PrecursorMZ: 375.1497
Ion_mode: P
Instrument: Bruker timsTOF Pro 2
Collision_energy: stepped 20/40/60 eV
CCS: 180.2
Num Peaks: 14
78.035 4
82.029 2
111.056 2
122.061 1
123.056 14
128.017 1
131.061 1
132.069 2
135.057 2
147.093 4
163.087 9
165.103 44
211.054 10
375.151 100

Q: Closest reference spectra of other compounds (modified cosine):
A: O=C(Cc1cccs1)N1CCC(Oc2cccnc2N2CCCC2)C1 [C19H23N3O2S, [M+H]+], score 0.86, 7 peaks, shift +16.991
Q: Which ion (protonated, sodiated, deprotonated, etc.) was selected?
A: [M+H]+
Q: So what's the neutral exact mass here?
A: 374.1413
Q: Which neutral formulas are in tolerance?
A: C18H20ClFN6 (+0.6 ppm), C18H22N4O3S (+3.1 ppm), C11H22F3N6O3P (-5.0 ppm); 103 CHNOPSFCl formulas within 10 ppm
Q: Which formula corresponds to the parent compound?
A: C18H22N4O3S
Q: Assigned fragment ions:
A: 165.103 C9H13N2O+; 163.087 C9H11N2O+; 147.093 C9H11N2+; 123.056 C6H7N2O+; 78.035 C5H4N+
Q: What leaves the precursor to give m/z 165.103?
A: C9H10N2O2S
Q: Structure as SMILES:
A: S(=O)(=O)(c1ccccn1)N1CCC(Oc2cccnc2N2CCCC2)C1
Q: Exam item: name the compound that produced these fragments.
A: 3-{[1-(pyridine-2-sulfonyl)pyrrolidin-3-yl]oxy}-2-(pyrrolidin-1-yl)pyridine
